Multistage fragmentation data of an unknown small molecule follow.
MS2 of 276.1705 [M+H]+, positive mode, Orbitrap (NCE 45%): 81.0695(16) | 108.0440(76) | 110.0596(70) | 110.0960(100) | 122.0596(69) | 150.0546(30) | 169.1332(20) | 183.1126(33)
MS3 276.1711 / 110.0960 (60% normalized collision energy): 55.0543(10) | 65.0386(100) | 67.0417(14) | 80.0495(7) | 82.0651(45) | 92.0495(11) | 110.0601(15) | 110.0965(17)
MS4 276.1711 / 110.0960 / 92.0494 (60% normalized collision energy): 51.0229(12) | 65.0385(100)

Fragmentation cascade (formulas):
C15H22N3O2+, minus C8H10N2O2 gives C7H12N+, minus CH6 gives C6H6N+
1. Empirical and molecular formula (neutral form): C15H21N3O2
2. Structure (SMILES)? O=C(COCc1ccccn1)NC12CCCC1NCC2
3. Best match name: N-{octahydrocyclopenta[b]pyrrol-3a-yl}-2-[(pyridin-2-yl)methoxy]acetamide
